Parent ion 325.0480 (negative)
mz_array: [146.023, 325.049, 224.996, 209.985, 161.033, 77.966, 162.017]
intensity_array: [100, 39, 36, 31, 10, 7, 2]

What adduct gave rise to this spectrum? [M-H]-
Predicted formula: C11H13F3N2O4S
Resolved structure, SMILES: CC(C)C(NS(=O)(=O)c1cccnc1C(F)(F)F)C(=O)O
Instrument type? Bruker timsTOF Pro 2
CE: stepped 20/40/60 eV
CCS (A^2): 160.6
